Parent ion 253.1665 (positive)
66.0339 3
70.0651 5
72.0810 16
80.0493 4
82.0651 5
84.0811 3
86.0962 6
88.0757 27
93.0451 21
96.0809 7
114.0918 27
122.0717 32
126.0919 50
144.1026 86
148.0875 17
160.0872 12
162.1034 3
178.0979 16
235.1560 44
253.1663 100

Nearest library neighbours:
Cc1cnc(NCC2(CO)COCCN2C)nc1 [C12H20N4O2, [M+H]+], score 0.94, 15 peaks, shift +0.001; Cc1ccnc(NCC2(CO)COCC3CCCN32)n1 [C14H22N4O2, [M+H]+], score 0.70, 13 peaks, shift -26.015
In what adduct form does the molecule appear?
[M+H]+
What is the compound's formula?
C12H20N4O2
What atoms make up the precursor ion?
C12H21N4O2+
Structure, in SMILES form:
Cc1ccnc(NCC2(CO)COCCN2C)n1
MS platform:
Bruker timsTOF Pro 2
CE:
20/40/60 eV combined
Collision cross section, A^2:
153.9
